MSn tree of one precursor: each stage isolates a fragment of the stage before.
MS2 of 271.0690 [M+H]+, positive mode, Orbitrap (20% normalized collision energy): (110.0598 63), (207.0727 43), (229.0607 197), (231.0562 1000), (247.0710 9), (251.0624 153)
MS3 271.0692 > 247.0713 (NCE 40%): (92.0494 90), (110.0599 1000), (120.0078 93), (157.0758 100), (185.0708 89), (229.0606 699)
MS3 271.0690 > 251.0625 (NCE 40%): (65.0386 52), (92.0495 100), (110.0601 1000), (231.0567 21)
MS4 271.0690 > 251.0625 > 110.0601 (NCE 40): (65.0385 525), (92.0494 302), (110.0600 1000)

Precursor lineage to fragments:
C12H10F3N2O2+ -(FH)-> C12H9F2N2O2+
Predicted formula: C12H9F3N2O2. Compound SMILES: C(F)(F)(F)c1cn(Cc2ccccn2)cc1C(=O)O.
